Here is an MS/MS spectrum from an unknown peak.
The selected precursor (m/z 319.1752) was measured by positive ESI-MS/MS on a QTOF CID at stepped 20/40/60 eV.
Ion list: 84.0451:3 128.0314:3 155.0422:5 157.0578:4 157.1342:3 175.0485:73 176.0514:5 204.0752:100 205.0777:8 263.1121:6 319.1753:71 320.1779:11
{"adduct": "[M+H]+", "neutral_losses": "C4H8 (butene) to 263.1121", "formula": "C14H21F3N4O", "groups": "amide; tertiary amine; pyrazole; trifluoromethyl", "smiles": "CC(C)(C)NC(=O)CCN1CCc2[nH]nc(C(F)(F)F)c2C1"}
